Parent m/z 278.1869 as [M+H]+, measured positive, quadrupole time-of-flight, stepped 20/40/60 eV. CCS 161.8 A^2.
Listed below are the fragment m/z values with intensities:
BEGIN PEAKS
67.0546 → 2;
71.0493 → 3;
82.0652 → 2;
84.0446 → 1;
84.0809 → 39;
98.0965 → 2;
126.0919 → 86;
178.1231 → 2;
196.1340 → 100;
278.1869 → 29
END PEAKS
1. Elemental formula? C15H23N3O2
2. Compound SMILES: Cc1nccn1CC1CCCN1C(=O)CC1(O)CCC1
